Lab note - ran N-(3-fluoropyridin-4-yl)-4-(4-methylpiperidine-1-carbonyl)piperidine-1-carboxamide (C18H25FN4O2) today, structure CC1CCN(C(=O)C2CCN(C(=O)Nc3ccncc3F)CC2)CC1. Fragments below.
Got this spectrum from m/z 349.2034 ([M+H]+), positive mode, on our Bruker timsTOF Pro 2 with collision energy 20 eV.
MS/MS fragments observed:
[100.114, 5], [139.031, 15], [211.182, 100]
Ion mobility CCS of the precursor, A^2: 187.2
